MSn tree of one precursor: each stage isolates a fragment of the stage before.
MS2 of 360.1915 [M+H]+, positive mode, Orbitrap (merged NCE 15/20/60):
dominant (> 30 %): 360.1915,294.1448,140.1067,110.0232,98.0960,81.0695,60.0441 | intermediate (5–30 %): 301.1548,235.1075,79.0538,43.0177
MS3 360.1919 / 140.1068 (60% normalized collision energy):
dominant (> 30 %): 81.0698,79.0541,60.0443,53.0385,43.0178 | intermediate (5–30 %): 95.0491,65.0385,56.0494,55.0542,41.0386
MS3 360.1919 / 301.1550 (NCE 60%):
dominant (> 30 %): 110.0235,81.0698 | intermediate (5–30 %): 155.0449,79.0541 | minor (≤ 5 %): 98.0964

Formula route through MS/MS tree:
C19H26N3O4+, minus C11H12N2O3 gives C8H14NO+
C19H26N3O4+, minus C2H5NO gives C17H21N2O3+
Which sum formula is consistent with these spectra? C19H25N3O4
Write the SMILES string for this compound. CC(=O)NC1CCC(NC(=O)CN2C(=O)C3C4C=CC(C4)C3C2=O)CC1
